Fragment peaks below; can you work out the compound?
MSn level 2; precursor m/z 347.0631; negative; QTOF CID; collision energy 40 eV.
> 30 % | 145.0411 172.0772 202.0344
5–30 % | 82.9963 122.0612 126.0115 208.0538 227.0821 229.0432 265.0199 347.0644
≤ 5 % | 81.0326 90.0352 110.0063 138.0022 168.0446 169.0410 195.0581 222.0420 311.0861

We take [M-H]-, so the intact neutral weighs 347.0631 + 1.0073 = 348.0704 Da.
formula_candidates=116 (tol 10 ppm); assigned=C17H17ClN2O2S; error=+1.3 ppm; rdbe=10
Explained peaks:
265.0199 C12H10ClN2OS-, loss of C5H6O
227.0821 C13H11N2O2-, loss of C4H5ClS
208.0538 C11H11ClNO-, loss of C6H5NOS
172.0772 C11H10NO-, loss of C6H6ClNOS
145.0411 C8H5N2O-, loss of C9H11ClOS
126.0115 C6H5ClN-, loss of C11H11NO2S
82.9963 C4H3S-, loss of C13H13ClN2O2
Parts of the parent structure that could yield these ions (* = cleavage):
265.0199 *Nc1ccc(Cl)c(C(=O)NCc2cccs2)c1
227.0821 *CNC(=O)c1cc(NC(=O)C2CC2C)ccc1*
208.0538 *c1cc(NC(=O)C2CC2C)ccc1Cl
172.0772 *c1ccc(NC(=O)C2CC2C)cc1*
Formula C17H17ClN2O2S - structure CC1CC1C(=O)Nc1ccc(Cl)c(C(=O)NCc2cccs2)c1.
